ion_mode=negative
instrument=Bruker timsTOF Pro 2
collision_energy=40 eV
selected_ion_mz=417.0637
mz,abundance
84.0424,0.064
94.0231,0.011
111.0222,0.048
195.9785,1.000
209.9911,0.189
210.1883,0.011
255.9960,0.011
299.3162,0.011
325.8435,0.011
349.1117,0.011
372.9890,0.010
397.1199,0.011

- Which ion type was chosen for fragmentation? [M-H]-
- Composition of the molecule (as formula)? C18H15ClF4N2O3
- What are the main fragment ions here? 195.9785 C6H2ClF3NO-
- Suggested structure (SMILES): O=C(Cn1cc(C(F)(F)F)cc(Cl)c1=O)NC1CCCOc2ccc(F)cc21
